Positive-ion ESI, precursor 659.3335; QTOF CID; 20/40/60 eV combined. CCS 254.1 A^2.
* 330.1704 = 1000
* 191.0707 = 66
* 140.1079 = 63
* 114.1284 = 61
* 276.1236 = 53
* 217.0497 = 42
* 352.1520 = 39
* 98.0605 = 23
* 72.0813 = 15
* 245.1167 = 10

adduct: [2M+H]+
formula: C19H23NO4
smiles: CCCN(CC1CC1)C(=O)Cc1cc(=O)oc2cc(OC)ccc12
name: N-(cyclopropylmethyl)-2-(7-methoxy-2-oxo-2H-chromen-4-yl)-N-propylacetamide
